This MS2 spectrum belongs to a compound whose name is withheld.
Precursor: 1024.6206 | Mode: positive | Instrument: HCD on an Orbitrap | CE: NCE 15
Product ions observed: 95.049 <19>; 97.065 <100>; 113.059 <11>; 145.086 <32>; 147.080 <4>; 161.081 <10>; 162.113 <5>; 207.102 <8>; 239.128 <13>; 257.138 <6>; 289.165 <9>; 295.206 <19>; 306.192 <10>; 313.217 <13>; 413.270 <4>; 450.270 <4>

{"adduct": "[M+NH4]+", "neutral_mass": "1006.5865", "precursor_ion": "C54H90NO17+", "fragments": "145.086 C7H13O3+; 97.065 C6H9O+; 95.049 C6H7O+", "formula": "C54H86O17", "rdbe": "12", "class": "Lipids and lipid-like molecules > Steroids and steroid derivatives > Steroidal glycosides", "np_class": "Terpenoids / Steroids / Pregnane steroids", "groups": "ester; ketone; alcohol; methoxy; steroid-type tetracycle", "smiles": "CC=C(C)C(=O)OC1CC2C(CC=C3CC(OC4CC(OC)C(OC5CC(OC)C(OC6CC(OC)C(OC7CC(OC)C(O)C(C)O7)C(C)O6)C(C)O5)C(C)O4)CCC32C)C2(O)CCC(C(C)=O)C12C", "reported_from": "Hoodia gordonii"}
